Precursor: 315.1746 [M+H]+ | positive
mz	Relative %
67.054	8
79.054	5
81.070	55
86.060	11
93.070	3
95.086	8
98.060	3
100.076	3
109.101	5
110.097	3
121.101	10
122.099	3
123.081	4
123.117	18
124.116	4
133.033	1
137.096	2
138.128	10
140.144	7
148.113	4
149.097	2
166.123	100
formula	C15H26N2O3S
fragments	166.123 C10H16NO+, 123.117 C9H15+, 81.070 C6H9+
groups	sulfone, urea, pyrrolidine
smiles	O=C(NCC1CCS(=O)(=O)C1)N1CCC2(CCCCC2)C1
instrument	Bruker timsTOF Pro 2
collision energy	40 eV
ccs	178.5
